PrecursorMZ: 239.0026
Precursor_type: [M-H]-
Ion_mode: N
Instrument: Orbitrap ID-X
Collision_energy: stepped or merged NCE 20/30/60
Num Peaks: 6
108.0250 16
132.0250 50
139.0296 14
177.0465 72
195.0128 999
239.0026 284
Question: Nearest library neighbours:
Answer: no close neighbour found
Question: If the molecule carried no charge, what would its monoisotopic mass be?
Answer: 240.0102
Question: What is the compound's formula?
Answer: C10H6ClFN2O2
Question: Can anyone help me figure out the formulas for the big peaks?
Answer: 195.0128 C9H5ClFN2-
Question: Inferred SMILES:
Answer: O=C(O)c1cn[nH]c1-c1ccc(F)c(Cl)c1
